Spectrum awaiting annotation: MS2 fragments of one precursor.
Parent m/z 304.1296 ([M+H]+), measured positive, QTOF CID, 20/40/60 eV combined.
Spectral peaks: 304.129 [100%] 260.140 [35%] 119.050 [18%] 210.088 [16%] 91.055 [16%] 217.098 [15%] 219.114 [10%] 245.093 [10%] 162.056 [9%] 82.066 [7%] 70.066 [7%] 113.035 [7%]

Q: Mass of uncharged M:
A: 303.1219
Q: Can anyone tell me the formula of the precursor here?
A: C15H18N3O4+
Q: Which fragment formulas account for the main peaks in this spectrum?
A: 260.140 C14H18N3O2+, 210.088 C9H12N3O3+, 119.050 C8H7O+
Q: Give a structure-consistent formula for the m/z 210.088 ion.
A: C9H12N3O3+
Q: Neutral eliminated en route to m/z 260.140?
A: CO2
Q: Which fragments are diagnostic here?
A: 70.066 = pyrrolinium (proline/pyrrolidine immonium)
Q: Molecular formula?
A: C15H17N3O4
Q: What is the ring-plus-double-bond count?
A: 9
Q: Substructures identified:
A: amide, benzene ring, pyrrolidine
Q: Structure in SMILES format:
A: Cc1nn(CC(=O)N2CCC(Oc3ccccc3)C2)c(=O)o1
